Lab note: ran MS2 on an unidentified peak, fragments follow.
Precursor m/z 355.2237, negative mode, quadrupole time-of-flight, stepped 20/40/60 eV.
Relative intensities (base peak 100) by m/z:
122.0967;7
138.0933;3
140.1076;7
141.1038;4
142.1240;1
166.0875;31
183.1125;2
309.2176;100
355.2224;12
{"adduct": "[M+HCOO]-", "neutral_losses": "CH2O2 (formic acid from the adduct) to 309.2176", "formula": "C17H30N2O3", "smiles": "CCCC1(CO)CCN(C(=O)C2(NC(C)=O)CCCCC2)C1"}
